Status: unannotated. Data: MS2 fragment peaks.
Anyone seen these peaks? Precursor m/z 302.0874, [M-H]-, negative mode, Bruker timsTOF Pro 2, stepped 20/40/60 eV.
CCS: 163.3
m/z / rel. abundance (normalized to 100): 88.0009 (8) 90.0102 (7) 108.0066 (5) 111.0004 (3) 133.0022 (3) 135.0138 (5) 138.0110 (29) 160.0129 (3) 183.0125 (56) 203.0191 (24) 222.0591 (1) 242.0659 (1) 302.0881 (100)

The [M-H]- assignment implies a neutral mass of 302.0874 + 1.0073 = 303.0947 Da.
Formula: C11H12F3N5O2, +1.2 ppm, RDBE 7 (one of 43 candidates at 10 ppm).
With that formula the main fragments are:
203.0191 C6H2F3N4O-, loss of C5H9NO
183.0125 C6HF2N4O-, loss of C5H10FNO
133.0022 C4F3N2-, loss of C7H11N3O2
Proposed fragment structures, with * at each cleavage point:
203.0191 *c1noc(-c2[nH]ncc2C(F)(F)F)n1
133.0022 *c1[nH]ncc1C(F)(F)F
The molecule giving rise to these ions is CC(=O)NC(C)(C)c1noc(-c2[nH]ncc2C(F)(F)F)n1 (C11H12F3N5O2).
